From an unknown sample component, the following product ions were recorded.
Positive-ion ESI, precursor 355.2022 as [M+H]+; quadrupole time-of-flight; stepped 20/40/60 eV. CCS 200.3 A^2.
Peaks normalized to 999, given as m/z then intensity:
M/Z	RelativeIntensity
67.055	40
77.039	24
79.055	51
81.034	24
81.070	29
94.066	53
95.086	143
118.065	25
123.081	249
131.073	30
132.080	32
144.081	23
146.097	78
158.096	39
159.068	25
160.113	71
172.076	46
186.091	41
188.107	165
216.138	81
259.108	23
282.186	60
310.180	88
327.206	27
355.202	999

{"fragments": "310.180 C20H24NO2+, 216.138 C14H18NO+, 188.107 C12H14NO+, 123.081 C8H11O+, 95.086 C7H11+", "neutral_losses": "CH3NO (formamide (or NH3 + CO)) to 310.180", "formula": "C21H26N2O3", "rdbe": "10", "smiles": "CCC1(c2ccc(NC(=O)C3C4CCCCC43)cc2)CCC(=O)NC1=O"}
